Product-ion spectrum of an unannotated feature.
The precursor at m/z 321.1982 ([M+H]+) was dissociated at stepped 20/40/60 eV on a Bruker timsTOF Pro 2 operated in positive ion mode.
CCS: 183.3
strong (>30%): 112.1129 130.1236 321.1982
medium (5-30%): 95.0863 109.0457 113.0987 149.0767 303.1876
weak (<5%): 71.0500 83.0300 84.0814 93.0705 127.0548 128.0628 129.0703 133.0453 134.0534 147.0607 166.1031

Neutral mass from [M+H]+: 321.1982 - 1.0073 = 320.1909 Da.
The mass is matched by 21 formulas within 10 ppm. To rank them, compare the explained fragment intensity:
C18H25FN2O2 +2.9 ppm, 93%
C11H22F2N8O +7.7 ppm, 87%
C18H28N2OS -4.1 ppm, 83%
C13H23F3N6 -8.5 ppm, 83%
C13H28N4O3S +8.5 ppm, 82%
Best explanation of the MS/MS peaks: C18H25FN2O2 (+2.9 ppm, RDBE 7).
Consistent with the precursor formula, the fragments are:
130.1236 C7H16NO+, loss of C11H10FNO
113.0987 C7H13O+, loss of C11H13FN2O
112.1129 C7H14N+, loss of C11H12FNO2
109.0457 C7H6F+, loss of C11H20N2O2; fluorobenzyl
95.0863 C7H11+, loss of C11H15FN2O2
These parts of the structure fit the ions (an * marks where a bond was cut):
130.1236 *N1CCCC1(CC)CO
113.0987 *CCCC(*)(CC)CO
112.1129 *CC1(CC)CCCN1*
109.0457 *C(*)c1ccccc1F
Answer: C18H25FN2O2, OCC1(CC)CCCN1C(=O)NC1CC(c2ccccc2F)C1
